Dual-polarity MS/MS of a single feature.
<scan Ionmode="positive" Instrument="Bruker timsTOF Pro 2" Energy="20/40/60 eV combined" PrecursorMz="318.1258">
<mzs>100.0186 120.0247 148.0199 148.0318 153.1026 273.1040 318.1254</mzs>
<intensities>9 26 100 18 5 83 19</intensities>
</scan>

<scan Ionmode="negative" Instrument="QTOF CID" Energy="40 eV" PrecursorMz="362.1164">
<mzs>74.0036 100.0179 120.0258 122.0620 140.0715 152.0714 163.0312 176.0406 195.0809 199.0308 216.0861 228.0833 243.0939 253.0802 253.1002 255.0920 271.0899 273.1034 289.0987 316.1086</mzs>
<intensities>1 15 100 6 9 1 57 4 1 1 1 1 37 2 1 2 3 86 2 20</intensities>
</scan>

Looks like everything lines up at 317.1185 from 318.1258 as [M+H]+; 317.1182 from 362.1164 as [M+HCOO]- neutral.
1. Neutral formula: C16H16FN3O3
2. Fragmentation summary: from the [M+HCOO]- precursor, 316.1086 C16H15FN3O3-, 273.1034 C15H14FN2O2-, 243.0939 C14H12FN2O-, 163.0312 C8H4FN2O-, 120.0258 C7H3FN-
3. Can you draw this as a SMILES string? N#Cc1cc(C(=O)N2CC3COCCC3(C(N)=O)C2)ccc1F
4. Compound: (3aR,7aR)-2-(3-cyano-4-fluorobenzoyl)-octahydropyrano[3,4-c]pyrrole-7a-carboxamide
